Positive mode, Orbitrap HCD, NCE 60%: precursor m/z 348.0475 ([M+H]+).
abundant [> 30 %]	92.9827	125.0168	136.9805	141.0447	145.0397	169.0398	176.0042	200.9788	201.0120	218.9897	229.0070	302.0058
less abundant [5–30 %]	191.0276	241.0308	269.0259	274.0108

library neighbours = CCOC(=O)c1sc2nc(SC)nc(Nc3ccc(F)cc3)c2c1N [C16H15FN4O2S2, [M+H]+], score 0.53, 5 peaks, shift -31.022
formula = C15H13N3O3S2
fragments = 302.0058 C13H8N3O2S2+, 274.0108 C12H8N3OS2+, 200.9788 C6H5N2O2S2+, 136.9805 C5HN2OS+, 125.0168 C5H5N2S+
neutral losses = C2H6O (ethanol) to 302.0058
groups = ester; thioether; benzene ring; pyrimidine
smiles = c1(SC)ncc(C(=O)OCC)c(Sc2nc3ccccc3o2)n1
